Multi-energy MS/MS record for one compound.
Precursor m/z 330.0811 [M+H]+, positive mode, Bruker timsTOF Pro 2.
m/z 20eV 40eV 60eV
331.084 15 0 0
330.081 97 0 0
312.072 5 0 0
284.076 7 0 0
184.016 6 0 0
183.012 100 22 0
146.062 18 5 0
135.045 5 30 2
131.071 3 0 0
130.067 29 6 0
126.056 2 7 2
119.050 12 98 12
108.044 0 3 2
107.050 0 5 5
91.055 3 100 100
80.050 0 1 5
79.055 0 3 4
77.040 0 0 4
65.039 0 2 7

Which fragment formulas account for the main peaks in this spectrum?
146.062 C6H9FNO2+; 130.067 C6H9FNO+; 119.050 C5H8FO2+; 91.055 C7H7+
Q: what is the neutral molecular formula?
C14H16FNO5S
Can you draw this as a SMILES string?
O=C(O)C(F)C1CCN(S(=O)(=O)c2cccc3c2OCC3)C1
